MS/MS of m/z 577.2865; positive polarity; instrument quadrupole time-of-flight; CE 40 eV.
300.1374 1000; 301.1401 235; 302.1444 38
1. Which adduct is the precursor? [2M+Na]+
2. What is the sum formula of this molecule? C16H20FNO2
